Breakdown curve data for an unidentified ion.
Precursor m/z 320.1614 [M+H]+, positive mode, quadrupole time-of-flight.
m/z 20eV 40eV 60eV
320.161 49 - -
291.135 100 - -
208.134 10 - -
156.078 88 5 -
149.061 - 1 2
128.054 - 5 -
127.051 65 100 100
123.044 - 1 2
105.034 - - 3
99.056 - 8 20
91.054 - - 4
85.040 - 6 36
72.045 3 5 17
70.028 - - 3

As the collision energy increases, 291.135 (C15H19N2O4+) gives way to 127.051 (C5H7N2O2+) as the dominant ion.
What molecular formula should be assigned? C16H21N3O4
Library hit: N-{2-[(2,2-dimethyl-2,3-dihydro-1-benzofuran-7-yl)oxy]ethyl}-2-oxoimidazolidine-4-carboxamide
Any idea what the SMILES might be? CC1(C)Cc2cccc(OCCNC(=O)C3CNC(=O)N3)c2O1
